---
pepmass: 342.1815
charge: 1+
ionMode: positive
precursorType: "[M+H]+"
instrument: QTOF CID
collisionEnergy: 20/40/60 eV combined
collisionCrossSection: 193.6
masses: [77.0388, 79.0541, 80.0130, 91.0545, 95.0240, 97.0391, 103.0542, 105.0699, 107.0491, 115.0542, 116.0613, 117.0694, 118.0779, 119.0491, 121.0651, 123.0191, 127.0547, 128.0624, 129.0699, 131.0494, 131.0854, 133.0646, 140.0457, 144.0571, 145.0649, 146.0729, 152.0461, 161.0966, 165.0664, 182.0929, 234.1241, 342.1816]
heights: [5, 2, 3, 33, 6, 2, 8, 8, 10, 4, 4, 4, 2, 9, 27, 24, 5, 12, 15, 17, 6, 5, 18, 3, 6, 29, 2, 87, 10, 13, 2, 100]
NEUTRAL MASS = 341.1739
PRECURSOR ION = C19H24N3O3+
FRAGMENTS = 161.0966 C11H13O+, 146.0729 C8H8N3+, 91.0545 C7H7+
DIAGNOSTIC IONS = 91.0545 = benzyl/tropylium
FORMULA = C19H23N3O3
RDBE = 10
GROUPS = amide; methoxy; benzene ring
SMILES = CCCn1nc(C(=O)NC(c2ccc(OC)cc2)C2CC2)ccc1=O
NAME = N-[cyclopropyl(4-methoxyphenyl)methyl]-6-oxo-1-propyl-1,6-dihydropyridazine-3-carboxamide
